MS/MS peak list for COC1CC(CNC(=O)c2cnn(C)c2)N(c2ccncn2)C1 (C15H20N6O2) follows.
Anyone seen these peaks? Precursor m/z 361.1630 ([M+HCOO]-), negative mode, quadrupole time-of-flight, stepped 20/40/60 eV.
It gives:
81.0458  8 / 90.0095  4 / 124.0521  57 / 283.1336  100 / 315.1556  55
